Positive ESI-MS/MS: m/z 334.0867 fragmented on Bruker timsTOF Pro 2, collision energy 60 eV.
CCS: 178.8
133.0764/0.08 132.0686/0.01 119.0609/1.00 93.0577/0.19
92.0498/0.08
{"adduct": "[M+H]+", "candidate_formulas": "C15H15N3O4S (+3.3 ppm), C10H22Cl2N3O3P (+5.5 ppm), C11H17FN5O2PS (-9.1 ppm); 80 CHNOPSFCl formulas within 10 ppm", "formula": "C15H15N3O4S", "fragments": "133.0764 C8H9N2+, 119.0609 C7H7N2+, 93.0577 C6H7N+, 92.0498 C6H6N+", "smiles": "COC(=O)c1ccc(S(=O)(=O)N2c3ccncc3CC2C)cn1"}
